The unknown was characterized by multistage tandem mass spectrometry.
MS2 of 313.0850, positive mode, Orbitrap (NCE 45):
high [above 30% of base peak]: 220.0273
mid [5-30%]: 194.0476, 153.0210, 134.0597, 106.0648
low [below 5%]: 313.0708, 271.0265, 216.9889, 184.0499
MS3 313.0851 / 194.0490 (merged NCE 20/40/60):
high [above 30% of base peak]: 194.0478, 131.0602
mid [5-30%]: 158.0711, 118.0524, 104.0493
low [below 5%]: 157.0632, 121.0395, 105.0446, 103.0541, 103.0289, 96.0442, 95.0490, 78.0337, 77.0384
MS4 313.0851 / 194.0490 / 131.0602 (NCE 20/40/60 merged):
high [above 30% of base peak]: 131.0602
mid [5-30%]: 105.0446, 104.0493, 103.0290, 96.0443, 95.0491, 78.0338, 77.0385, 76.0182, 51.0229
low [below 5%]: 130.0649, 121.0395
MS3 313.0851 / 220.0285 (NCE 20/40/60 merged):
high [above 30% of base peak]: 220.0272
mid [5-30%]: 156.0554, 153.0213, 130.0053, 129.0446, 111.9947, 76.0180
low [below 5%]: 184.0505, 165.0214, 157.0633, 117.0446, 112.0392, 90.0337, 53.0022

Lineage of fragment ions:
C16H14ClN4O+, minus C7H5NO gives C9H9ClN3+
C16H14ClN4O+, minus C6H7N gives C10H7ClN3O+
ADDUCT: [M+H]+
FORMULA: C16H13ClN4O
SMILES: Cc1c(C(=O)Nc2ccccc2)cnn1-c1cccnc1Cl
